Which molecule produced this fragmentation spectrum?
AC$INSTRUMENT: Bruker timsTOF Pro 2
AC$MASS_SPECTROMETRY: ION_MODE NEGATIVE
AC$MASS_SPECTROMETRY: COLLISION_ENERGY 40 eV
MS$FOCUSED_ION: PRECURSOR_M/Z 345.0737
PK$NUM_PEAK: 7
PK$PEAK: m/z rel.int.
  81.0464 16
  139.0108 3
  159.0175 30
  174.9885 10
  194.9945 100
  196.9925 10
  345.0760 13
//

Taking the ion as [M-H]-, the neutral mass is 345.0737 + 1.0073 = 346.0810 Da.
formula_candidates=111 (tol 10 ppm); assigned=C14H14ClF3N4O; error=+0.4 ppm; rdbe=8
Interpretation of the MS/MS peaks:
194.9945 C6H3ClF3N2-, loss of C8H10N2O
174.9885 C6H2ClF2N2-, loss of C8H11FN2O
159.0175 C6H2F3N2-, loss of C8H11ClN2O
139.0108 C6HF2N2-, loss of C8H12ClFN2O
81.0464 C4H5N2-, loss of C10H8ClF3N2O
Pieces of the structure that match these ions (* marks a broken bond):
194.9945 *Nc1ncc(C(F)(F)F)cc1Cl
159.0175 *Nc1ncc(C(F)(F)F)cc1*
81.0464 *c1ccnn1C
Spectrum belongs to 3-chloro-N-[(2S,3S)-2-(1-methyl-1H-pyrazol-5-yl)oxolan-3-yl]-5-(trifluoromethyl)pyridin-2-amine (C14H14ClF3N4O); structure given as Cn1nccc1C1OCCC1Nc1ncc(C(F)(F)F)cc1Cl.
